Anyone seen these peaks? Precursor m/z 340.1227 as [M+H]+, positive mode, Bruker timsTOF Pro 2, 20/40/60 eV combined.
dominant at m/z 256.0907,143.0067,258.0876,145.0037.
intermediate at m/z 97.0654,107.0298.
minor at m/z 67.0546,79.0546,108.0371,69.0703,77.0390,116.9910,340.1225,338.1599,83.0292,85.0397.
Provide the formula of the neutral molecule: C16H19ClFN3O2
Translate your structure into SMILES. Cc1noc(C(NCc2cc(Cl)ccc2F)C2CCOCC2)n1
